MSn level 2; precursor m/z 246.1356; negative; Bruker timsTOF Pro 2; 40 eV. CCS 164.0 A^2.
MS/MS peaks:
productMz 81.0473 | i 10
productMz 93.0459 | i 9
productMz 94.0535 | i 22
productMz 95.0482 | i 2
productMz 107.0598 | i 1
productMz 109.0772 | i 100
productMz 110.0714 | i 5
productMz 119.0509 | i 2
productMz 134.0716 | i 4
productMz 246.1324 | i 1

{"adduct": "[M-H]-", "precursor_ion": "C12H16N5O-", "formula": "C12H17N5O", "smiles": "Cc1cc(NC(=O)c2cc(C(C)C)[nH]n2)n(C)n1"}
